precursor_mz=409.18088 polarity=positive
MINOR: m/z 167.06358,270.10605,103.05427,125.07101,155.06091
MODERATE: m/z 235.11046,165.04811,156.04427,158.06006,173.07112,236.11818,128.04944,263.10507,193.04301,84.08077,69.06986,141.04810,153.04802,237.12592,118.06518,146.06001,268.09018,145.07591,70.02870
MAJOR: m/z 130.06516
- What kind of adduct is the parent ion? [M+H]+
- Which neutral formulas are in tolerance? C13H26ClFN10S (+0.2 ppm), C21H24N6OS (+0.9 ppm), C17H29FN2O6S (+1.4 ppm), C12H30ClFN6O4S (+3.5 ppm), C14H27F3N2O8 (+4.0 ppm); 66 CHNOPSFCl formulas within 5 ppm
- what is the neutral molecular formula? C21H24N6OS
- Which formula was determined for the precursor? C21H25N6OS+
- Enter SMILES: Cc1cc(C)nc(SCc2c(C(=O)NC3CCCC3)nnn2-c2ccccc2)n1
- Which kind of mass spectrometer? Orbitrap ID-X
- Energy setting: 60% (normalized)
